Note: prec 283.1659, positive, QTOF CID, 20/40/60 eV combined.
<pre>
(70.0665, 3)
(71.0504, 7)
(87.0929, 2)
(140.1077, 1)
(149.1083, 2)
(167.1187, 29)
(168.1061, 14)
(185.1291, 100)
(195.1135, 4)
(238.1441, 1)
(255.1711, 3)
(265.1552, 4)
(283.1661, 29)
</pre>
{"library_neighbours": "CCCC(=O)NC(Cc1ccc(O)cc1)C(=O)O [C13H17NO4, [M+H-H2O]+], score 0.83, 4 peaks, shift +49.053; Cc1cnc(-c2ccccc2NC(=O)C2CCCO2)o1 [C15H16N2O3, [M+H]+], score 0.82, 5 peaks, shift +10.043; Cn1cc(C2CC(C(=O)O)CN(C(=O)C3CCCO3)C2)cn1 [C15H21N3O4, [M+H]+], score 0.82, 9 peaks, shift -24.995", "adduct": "[M+H]+", "formula": "C14H22N2O4", "groups": "amide", "smiles": "O=C(NCC1(NC(=O)C2CCCO2)CC1)C1CCCO1"}
